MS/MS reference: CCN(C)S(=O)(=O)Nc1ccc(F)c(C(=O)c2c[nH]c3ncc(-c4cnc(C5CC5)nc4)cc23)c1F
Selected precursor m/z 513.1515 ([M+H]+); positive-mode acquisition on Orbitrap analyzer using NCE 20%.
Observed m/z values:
+++ 30-100%: m/z 60.0804 [C3H10N+], 454.0781 [C21H14F2N5O3S+]
++ 5-30%: m/z 390.1164 [C21H14F2N5O+], 513.1516 [C24H23F2N6O3S+]
+ 0-5%: m/z 122.0265 [C3H8NO2S+], 128.0300 [C6H4F2N+], 156.0247
